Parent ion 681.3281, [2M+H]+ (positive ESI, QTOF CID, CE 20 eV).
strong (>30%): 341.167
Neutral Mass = 340.1598
Formula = C17H22F2N2O3
Fragments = 341.167 C17H23F2N2O3+
